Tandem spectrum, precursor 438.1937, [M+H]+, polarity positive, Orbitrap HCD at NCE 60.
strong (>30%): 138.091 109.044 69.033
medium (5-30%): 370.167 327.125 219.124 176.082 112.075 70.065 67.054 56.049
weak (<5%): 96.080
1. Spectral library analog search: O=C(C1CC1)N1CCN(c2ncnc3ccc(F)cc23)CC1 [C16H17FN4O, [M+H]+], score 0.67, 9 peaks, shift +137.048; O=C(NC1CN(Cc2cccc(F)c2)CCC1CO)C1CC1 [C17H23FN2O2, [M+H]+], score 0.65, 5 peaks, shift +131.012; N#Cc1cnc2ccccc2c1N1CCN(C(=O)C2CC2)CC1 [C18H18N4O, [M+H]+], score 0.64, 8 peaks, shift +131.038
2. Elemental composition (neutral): C23H24FN5O3
3. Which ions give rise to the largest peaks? 327.125 C17H16FN4O2+, 138.091 C8H12NO+, 109.044 C7H6F+, 70.065 C4H8N+, 69.033 C4H5O+
4. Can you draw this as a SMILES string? Cn1c(=O)n(Cc2ccccc2F)c(=O)c2c(N3CCN(C(=O)C4CC4)CC3)ccnc21
